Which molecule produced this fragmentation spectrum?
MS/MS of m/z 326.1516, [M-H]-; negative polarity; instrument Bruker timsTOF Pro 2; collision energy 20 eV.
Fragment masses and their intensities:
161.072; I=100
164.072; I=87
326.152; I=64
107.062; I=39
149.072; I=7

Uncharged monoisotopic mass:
327.1583
Which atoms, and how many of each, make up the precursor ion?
C18H20N3O3-
Give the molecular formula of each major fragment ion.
164.072 C9H10NO2-; 161.072 C9H9N2O-; 149.072 C8H9N2O-; 107.062 C6H7N2-
What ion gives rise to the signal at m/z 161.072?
C9H9N2O-
Proposed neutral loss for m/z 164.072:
C9H10N2O
Neutral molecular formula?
C18H21N3O3
From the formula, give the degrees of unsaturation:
10
Which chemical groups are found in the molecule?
amide; methoxy; benzene ring; pyridine
Give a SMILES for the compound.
COc1cc(C(=O)NCCC(=O)Nc2ccc(C)cn2)ccc1C
